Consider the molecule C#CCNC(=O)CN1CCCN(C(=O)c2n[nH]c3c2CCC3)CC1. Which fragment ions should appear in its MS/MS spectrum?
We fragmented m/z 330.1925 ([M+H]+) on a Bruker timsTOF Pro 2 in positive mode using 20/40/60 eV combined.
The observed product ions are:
77.0385 6
113.1084 10 C6H13N2+
135.0561 100 C7H7N2O+
192.1141 26 C10H14N3O+
196.1452 12 C10H18N3O+
204.1141 47 C11H14N3O+
247.1559 29 C13H19N4O+
330.1929 57 C17H24N5O2+
Ion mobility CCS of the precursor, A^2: 182.4
